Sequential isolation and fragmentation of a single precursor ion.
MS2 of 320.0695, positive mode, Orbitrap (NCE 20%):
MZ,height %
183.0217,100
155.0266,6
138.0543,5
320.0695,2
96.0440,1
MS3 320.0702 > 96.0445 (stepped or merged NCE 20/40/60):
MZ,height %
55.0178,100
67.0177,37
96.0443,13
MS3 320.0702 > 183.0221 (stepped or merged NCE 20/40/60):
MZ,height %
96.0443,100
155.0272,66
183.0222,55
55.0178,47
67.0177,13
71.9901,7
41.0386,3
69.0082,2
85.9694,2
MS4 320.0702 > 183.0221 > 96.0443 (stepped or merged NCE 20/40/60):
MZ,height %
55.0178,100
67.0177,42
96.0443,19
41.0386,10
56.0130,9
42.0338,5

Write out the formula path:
C14H14N3O4S+ -(C9H8N2O3S)-> C5H6NO+
C14H14N3O4S+ -(C7H7NO2)-> C7H7N2O2S+ -(C2HNOS)-> C5H6NO+
1. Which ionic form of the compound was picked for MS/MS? [M+H]+
2. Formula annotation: C14H13N3O4S
3. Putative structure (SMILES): Cc1cc(=O)nc(SCC(=O)Nc2ccc3c(c2)OCO3)[nH]1
